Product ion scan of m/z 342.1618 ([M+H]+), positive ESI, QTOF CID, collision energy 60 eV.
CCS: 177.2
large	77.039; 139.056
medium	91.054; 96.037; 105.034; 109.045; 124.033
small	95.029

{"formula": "C19H20FN3O2", "smiles": "CCN(Cc1ccc(OC)c(F)c1)Cc1cc(=O)n2ccccc2n1"}
